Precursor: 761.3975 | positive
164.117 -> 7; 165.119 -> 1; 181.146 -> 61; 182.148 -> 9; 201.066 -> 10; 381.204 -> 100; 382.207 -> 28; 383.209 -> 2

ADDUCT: [2M+H]+
FORMULA: C20H24N6O2
FRAGMENTS: 381.204 C20H25N6O2+; 201.066 C11H9N2O2+; 181.146 C9H17N4+
GROUPS: amide; methoxy; benzene ring; piperidine; pyrazole
SMILES: CCn1cnnc1C1CCCN(C(=O)c2cc(-c3ccc(OC)cc3)n[nH]2)C1
INSTRUMENT: Bruker timsTOF Pro 2
COLLISION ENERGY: 60 eV
CCS: 269.9
